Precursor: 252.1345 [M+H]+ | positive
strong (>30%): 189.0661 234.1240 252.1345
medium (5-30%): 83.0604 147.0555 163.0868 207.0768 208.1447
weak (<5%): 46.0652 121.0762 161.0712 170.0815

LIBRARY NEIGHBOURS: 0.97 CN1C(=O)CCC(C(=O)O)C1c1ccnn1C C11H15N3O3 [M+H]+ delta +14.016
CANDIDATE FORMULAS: C12H17N3O3 (+0.9 ppm), C9H18FN3O4 (-3.6 ppm), C7H18ClN7O (+4.3 ppm); 4 CHNOPSFCl formulas within 5 ppm
FORMULA: C12H17N3O3
PRECURSOR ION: C12H18N3O3+
FRAGMENTS: 234.1240 C12H16N3O2+; 208.1447 C11H18N3O+; 207.0768 C10H11N2O3+; 189.0661 C10H9N2O2+; 163.0868 C9H11N2O+; 161.0712 C9H9N2O+; 147.0555 C8H7N2O+; 83.0604 C4H7N2+
NEUTRAL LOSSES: H2O (water) to 234.1240, CO2 (carbon dioxide) to 208.1447, C2H7N (dimethylamine or ethylamine) to 207.0768
RDBE: 6
SMILES: n1(C)nccc1C1C(C(=O)O)CCC(=O)N1CC
INSTRUMENT: Orbitrap ID-X
COLLISION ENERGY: 20% (normalized)
